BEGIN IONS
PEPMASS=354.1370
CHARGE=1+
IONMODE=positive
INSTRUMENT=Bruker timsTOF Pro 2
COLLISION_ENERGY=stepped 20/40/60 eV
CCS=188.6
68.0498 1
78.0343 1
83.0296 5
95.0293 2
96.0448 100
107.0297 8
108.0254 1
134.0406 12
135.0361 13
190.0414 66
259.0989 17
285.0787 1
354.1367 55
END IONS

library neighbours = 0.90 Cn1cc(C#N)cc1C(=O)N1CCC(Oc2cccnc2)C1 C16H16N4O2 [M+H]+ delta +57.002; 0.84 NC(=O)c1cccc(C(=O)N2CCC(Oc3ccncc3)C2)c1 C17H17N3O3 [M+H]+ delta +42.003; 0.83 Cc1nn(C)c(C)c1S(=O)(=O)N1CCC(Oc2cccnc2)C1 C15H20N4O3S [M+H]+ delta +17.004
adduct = [M+H]+
formula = C18H16FN5O2
precursor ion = C18H17FN5O2+
fragments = 259.0989 C13H12FN4O+; 190.0414 C9H5FN3O+; 96.0448 C5H6NO+
smiles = c1(C(=O)N2CCC(Oc3cccnc3)C2)cnn(-c2ccc(F)cc2)n1
name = 3-({1-[2-(4-fluorophenyl)-2H-1,2,3-triazole-4-carbonyl]pyrrolidin-3-yl}oxy)pyridine
